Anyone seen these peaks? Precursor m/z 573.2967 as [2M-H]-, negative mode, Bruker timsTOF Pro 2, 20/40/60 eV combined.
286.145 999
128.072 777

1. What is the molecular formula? C17H21NO3
2. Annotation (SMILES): O=C(O)C1CCCN(C(=O)Cc2ccc3c(c2)CCC3)C1
